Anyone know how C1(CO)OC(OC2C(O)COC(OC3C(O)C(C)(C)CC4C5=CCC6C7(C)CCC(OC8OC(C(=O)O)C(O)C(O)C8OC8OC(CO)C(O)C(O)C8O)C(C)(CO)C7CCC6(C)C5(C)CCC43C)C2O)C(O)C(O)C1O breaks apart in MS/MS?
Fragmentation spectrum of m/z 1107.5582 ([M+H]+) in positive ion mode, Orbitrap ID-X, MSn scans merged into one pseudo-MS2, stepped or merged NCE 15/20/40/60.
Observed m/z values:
81.070; 16 | 85.028; 19 | 93.070; 15 | 95.085; 25 | 105.070; 19 | 107.085; 19 | 109.101; 13 | 119.085; 18 | 121.101; 17 | 133.101; 17 | 141.018; 16 | 145.049; 21 | 145.101; 13 | 159.117; 18 | 163.060; 42 | 321.082; 20 | 339.092; 15 | 421.347; 76 | 439.357; 100 | 457.368; 20
